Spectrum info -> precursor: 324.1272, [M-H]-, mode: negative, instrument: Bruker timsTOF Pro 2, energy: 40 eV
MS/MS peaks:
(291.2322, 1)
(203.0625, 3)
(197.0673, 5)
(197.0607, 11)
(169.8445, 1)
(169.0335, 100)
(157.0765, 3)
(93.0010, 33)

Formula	C16H23NO4S
Fragments	169.0335 C8H9O2S-, 93.0010 C2H5O2S-
Smiles	Cc1ccc(S(=O)(=O)C(C)C(=O)NCC2CCCO2)cc1C
